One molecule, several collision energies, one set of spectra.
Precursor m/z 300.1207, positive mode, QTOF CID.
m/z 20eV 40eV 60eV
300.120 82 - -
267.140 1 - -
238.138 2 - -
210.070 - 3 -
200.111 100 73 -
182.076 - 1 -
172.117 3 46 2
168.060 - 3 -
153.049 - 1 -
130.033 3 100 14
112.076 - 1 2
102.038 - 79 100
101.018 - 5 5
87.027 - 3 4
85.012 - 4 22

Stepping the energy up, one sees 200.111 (C10H18NOS+) lose its lead to 102.038 (C4H8NS+).
1. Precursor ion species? [M+H]+
2. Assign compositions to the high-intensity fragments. 200.111 C10H18NOS+; 172.117 C9H18NS+; 130.033 C5H8NOS+; 102.038 C4H8NS+; 85.012 C4H5S+
3. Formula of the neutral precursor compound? C13H21N3OS2
4. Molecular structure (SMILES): Cc1nnc(SC2CCCN(CC(C)(C)C)C2=O)s1
